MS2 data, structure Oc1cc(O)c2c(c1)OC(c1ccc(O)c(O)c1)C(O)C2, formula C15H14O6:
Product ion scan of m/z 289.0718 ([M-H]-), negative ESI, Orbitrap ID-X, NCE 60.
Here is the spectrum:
137.024 24 C7H5O3-
123.045 88 C7H7O2-
122.036 20 C7H6O2-
109.029 100 C6H5O2-
97.029 30 C5H5O2-
95.050 20 C6H7O-
83.013 24
57.034 25 C3H5O-
